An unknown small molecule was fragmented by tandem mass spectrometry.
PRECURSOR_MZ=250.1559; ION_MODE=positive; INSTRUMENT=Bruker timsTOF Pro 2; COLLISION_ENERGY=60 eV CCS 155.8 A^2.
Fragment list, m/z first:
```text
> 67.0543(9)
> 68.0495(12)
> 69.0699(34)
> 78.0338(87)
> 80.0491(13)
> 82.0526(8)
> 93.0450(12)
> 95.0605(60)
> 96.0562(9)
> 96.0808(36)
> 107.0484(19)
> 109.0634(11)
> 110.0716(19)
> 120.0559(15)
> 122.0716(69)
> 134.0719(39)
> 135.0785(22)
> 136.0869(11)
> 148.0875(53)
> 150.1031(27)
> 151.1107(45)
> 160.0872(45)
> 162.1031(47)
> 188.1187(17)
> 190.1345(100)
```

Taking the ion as [M+H]+, the neutral mass is 250.1559 - 1.0073 = 249.1486 Da.
My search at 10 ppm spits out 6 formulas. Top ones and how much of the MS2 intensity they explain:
C10H20FN3O3 -1.0 ppm, 29%
C11H24NO3P -3.0 ppm, 26%
C13H19N3O2 +3.6 ppm, 100%
C12H24ClNO2 -3.7 ppm, 16%
Chosen: C13H19N3O2. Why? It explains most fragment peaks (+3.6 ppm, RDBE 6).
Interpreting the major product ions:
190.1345 C11H16N3+, loss of C2H4O2
162.1031 C9H12N3+, loss of C4H8O2
160.0872 C9H10N3+, loss of C4H10O2
148.0875 C8H10N3+, loss of C5H10O2
134.0719 C7H8N3+, loss of C6H12O2
122.0716 C6H8N3+, loss of C7H12O2
69.0699 C5H9+, loss of C8H11N3O2
Each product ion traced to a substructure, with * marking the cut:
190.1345 *C1CCn2c(nnc2C2CCCC2)C1
134.0719 *c1nnc(C2CCCC2)n1*
122.0716 *c1nnc2n1CCC(*)C2
69.0699 *C1CCCC1
Assigned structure c12nnc(C3CCCC3)n1CCC(C(=O)OC)C2; molecular formula C13H19N3O2.
